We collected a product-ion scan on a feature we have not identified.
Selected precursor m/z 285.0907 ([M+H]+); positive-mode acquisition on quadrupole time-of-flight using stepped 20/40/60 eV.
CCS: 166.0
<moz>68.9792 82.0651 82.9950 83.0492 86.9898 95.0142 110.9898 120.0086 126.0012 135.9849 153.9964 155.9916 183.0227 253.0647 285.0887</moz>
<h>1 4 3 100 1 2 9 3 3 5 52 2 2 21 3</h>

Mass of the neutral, [M+H]+ basis: 285.0907 - 1.0073 = 284.0834 Da
Only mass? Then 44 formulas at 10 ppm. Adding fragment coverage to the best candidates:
C12H16N2O4S +1.2 ppm, 99%
C9H14F2N2O6 +5.0 ppm, 97%
C10H13FN6OS -7.5 ppm, 98%
C11H19Cl2FN2O -8.5 ppm, 98%
Going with C12H16N2O4S here - most fragments fit it, +1.2 ppm off, RDBE 6.
Diagnostic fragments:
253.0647 C11H13N2O3S+, loss of methanol (CH4O)
153.9964 C6H4NO2S+, loss of C6H13NO2
135.9849 C6H2NOS+, loss of C6H15NO3
110.9898 C5H3OS+, loss of C7H14N2O3
83.0492 C5H7O+, loss of C7H10N2O3S
82.9950 C4H3S+, loss of C8H14N2O4
82.0651 C5H8N+, loss of C7H9NO4S
Fragment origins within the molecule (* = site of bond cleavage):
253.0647 *C1(CNC(=O)c2cc(C(N)=O)cs2)CCOC1
153.9964 *C(=O)c1cc(C(N)=O)cs1
135.9849 *CNC(=O)c1cc(*)cs1
83.0492 *CC1(*)CCOC1
What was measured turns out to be COC1(CNC(=O)c2cc(C(N)=O)cs2)CCOC1, i.e. C12H16N2O4S.
